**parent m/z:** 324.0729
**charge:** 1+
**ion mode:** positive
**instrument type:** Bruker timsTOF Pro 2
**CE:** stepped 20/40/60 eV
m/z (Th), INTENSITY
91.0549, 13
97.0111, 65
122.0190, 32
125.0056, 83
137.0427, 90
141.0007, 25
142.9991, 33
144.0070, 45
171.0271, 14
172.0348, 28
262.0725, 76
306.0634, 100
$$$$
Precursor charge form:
[M+H]+
Name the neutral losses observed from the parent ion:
H2O (water) to 306.0634
Which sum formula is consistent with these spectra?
C15H17NO3S2
From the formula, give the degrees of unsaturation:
8
Can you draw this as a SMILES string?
CN(Cc1ccc(S(C)=O)cc1)Cc1csc(C(=O)O)c1
